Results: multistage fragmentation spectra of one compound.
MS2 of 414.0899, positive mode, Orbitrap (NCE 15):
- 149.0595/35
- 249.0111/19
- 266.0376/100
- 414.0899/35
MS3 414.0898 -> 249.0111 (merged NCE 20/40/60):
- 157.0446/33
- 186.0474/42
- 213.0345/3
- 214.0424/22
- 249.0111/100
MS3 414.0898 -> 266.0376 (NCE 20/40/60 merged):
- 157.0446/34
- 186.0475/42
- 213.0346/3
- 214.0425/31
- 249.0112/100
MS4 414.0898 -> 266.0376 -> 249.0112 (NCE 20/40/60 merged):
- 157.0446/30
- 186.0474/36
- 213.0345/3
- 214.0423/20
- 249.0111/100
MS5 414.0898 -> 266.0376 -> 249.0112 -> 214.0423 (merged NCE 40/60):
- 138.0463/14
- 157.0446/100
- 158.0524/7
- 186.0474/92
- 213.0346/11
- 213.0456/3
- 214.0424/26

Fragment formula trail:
C22H18ClFNO4+ -(C9H11NO2)-> C13H7ClFO2+
C22H18ClFNO4+ -(C9H8O2)-> C13H10ClFNO2+ -(H3N)-> C13H7ClFO2+ -(Cl)-> C13H7FO2+
Adduct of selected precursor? [M+H]+
Formula: C22H17ClFNO4
Structural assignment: CC(NC(=O)c1cc(Cl)ccc1Oc1ccc(F)cc1)c1ccc(C(=O)O)cc1
